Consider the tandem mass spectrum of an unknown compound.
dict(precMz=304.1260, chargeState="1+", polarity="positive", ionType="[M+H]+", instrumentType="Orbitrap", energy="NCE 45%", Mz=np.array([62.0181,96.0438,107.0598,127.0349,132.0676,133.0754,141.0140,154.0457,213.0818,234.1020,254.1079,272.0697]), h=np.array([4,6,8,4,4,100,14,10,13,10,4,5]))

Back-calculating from [M+H]+, 304.1260 - 1.0073 yields a neutral mass of 303.1187 Da.
Mass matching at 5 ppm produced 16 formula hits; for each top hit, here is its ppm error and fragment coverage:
C16H15F2N3O +1.3 ppm, 90%
C13H16F3N3O2 -2.4 ppm, 80%
C10H17N5O6 +2.8 ppm, 74%
C13H22ClN3OS +5.0 ppm, 76%
Since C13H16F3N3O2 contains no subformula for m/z 254.1079, and C16H15F2N3O yields C15H13FN3+, the latter is preferred.
C16H15F2N3O is favoured by the fragmentation data (+1.3 ppm; RDBE 10).
Identify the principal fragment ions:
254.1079 C15H13FN3+, loss of CH3FO
234.1020 C15H12N3+, loss of CH4F2O
154.0457 C8H6F2N+, loss of C8H10N2O
133.0754 C8H9N2+, loss of C8H7F2NO
132.0676 C8H8N2+, loss of C8H8F2NO
107.0598 C6H7N2+, loss of C10H9F2NO
96.0438 C5H6NO+, loss of C11H10F2N2
Fragment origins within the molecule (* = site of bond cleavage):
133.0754 *C1CN(c2ccccn2)C1
132.0676 *C1CN(c2ccccn2)C1
Correct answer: CN(C(=O)c1c(F)cccc1F)C1CN(c2ccccn2)C1 with formula C16H15F2N3O
